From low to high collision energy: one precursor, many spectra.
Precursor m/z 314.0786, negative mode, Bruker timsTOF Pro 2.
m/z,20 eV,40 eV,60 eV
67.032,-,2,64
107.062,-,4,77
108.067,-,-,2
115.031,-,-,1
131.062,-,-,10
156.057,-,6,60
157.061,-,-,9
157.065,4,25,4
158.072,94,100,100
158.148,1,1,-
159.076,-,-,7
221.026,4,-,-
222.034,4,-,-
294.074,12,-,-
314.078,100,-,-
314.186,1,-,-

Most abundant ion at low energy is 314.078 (C13H14F2N3O2S-); at high energy it is 158.072 (C9H8N3-).
ADDUCT: [M-H]-
FRAGMENTS: 294.074 C13H13FN3O2S-; 158.072 C9H8N3-; 156.057 C9H6N3-
FORMULA: C13H15F2N3O2S
SMILES: CC(F)(F)CCS(=O)(=O)Nc1cccc(-n2ccnc2)c1
